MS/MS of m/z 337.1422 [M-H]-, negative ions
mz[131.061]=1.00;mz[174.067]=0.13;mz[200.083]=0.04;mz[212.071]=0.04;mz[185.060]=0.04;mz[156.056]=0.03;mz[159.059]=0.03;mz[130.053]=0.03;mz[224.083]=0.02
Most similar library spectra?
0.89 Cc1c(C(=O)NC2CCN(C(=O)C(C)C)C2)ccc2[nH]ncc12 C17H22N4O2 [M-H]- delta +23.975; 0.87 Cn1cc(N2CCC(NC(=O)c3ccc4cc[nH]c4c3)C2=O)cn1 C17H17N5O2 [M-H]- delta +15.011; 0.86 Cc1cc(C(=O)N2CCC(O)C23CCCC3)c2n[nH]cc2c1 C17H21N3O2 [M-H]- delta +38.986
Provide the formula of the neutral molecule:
C17H18N6O2
Annotated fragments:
200.083 C11H10N3O-, 185.060 C12H9O2-, 174.067 C9H8N3O-
Sum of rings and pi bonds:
12
Write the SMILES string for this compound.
Cc1ccc(-n2cnnc2)c(C(=O)NC2CC(O)C2n2cccn2)c1
Instrument:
Bruker timsTOF Pro 2
Collision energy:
40 eV
CCS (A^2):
180.3
